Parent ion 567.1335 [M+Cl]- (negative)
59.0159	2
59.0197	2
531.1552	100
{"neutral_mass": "532.1644", "candidate_formulas": "C13H31ClF2N8O8S (-0.2 ppm), C27H27F3N2O4S (-0.5 ppm), C20H30ClF4N4O4P (+2.2 ppm), C34H29O2PS (+2.8 ppm); 284 CHNOPSFCl formulas within 5 ppm", "formula": "C27H27F3N2O4S", "smiles": "c1cccc2c1CCc1ccccc1N2C1CCCC(NS(=O)(=O)c2ccc(OC(F)(F)F)cc2)C1O", "name": "SMAP-2", "instrument": "Orbitrap ID-X", "collision_energy": "merged NCE 15/20"}
